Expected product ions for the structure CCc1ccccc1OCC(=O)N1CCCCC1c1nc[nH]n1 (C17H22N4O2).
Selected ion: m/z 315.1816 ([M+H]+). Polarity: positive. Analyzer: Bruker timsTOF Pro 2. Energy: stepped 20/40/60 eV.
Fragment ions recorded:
Mz=315.182 int=100 ion=C17H23N4O2+; Mz=165.114 int=32 ion=C8H13N4+; Mz=193.109 int=26 ion=C9H13N4O+; Mz=135.081 int=22 ion=C9H11O+; Mz=136.088 int=21 ion=C7H10N3+; Mz=84.082 int=20 ion=C5H10N+; Mz=105.071 int=18 ion=C8H9+; Mz=153.114 int=17 ion=C7H13N4+; Mz=297.172 int=11 ion=C17H21N4O+; Mz=151.099 int=10 ion=C7H11N4+; Mz=228.139 int=8 ion=C15H18NO+; Mz=122.072 int=7 ion=C6H8N3+
CCS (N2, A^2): 176.2
